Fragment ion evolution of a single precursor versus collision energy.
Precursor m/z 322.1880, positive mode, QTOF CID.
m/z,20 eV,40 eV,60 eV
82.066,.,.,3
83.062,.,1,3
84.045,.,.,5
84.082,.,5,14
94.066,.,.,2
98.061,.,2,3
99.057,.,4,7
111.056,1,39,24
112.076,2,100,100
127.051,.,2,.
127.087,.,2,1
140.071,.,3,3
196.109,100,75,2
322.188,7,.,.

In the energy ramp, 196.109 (C9H14N3O2+) starts as the base peak and 112.076 (C6H10NO+) ends as it.
1. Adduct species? [M+H]+
2. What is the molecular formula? C15H23N5O3
3. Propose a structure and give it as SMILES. Cc1nnc(C2CN(Cc3nc(C(C)(C)C)no3)CC(C)O2)o1
